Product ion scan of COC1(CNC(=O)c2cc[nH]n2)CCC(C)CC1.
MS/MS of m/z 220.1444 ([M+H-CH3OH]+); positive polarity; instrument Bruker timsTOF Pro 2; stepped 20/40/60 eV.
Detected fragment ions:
95.0247 100 C4H3N2O+
112.0513 43 C4H6N3O+
109.1019 32 C8H13+
220.1454 17 C12H18N3O+
124.0514 8 C5H6N3O+
67.0556 6 C5H7+
81.0710 6 C6H9+
79.0554 4 C6H7+
126.1288 2 C8H16N+
